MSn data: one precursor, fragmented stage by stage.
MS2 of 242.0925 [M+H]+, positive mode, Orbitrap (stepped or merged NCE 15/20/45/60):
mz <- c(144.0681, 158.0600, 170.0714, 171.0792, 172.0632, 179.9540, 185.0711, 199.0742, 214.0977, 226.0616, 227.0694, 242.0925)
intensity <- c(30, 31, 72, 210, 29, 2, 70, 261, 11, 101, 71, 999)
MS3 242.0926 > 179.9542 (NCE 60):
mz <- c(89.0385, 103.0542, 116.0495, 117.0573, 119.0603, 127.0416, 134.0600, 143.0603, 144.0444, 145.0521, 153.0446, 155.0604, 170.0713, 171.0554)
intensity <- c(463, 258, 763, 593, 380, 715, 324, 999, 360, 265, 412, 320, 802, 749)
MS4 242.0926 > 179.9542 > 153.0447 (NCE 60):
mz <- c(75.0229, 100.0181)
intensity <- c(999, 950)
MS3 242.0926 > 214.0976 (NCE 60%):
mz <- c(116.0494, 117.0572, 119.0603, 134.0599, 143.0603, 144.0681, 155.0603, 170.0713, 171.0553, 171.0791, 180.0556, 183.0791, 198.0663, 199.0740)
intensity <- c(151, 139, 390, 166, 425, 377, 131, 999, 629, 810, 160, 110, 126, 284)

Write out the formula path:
C13H12N3O2+ -(CO)-> C12H12N3O+
{"formula": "C13H11N3O2", "smiles": "COc1ccc2c(c1)C(=Cc1cnc[nH]1)C(=O)N2"}
